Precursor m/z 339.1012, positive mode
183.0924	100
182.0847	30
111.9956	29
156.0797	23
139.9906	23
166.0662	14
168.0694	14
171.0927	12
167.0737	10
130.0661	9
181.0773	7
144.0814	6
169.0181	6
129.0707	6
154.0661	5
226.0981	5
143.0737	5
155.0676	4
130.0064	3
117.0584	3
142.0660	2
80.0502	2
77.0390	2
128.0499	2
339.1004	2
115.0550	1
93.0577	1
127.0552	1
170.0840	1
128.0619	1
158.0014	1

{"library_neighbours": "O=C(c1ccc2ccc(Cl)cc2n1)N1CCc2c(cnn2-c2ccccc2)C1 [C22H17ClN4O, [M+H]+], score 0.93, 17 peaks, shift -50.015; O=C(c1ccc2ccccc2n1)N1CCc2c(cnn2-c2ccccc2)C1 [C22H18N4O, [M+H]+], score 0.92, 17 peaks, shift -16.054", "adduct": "[M+H]+", "formula": "C18H15ClN4O", "fragments": "183.0924 C12H11N2+; 182.0847 C12H10N2+; 169.0181 C7H6ClN2O+; 167.0737 C12H9N+; 166.0662 C12H8N+; 154.0661 C11H8N+; 139.9906 C6H3ClNO+; 111.9956 C5H3ClN+", "rdbe": "13", "smiles": "O=C(c1ccc(Cl)cn1)N1CCc2c(cnn2-c2ccccc2)C1", "instrument": "Bruker timsTOF Pro 2", "collision_energy": "40 eV", "ccs": "183.4"}
